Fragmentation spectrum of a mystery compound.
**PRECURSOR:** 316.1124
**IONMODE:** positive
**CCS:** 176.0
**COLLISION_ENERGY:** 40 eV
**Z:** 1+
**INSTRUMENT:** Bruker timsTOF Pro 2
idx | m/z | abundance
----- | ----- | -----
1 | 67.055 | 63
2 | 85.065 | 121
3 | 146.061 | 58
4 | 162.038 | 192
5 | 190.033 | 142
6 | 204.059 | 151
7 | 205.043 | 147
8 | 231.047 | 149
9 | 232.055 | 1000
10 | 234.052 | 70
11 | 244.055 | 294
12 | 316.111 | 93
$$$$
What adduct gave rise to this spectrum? [M+H]+. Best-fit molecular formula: C16H17N3O2S. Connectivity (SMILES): O=C1Cc2cc(-c3csc(NCC4CCCO4)n3)ccc2N1.
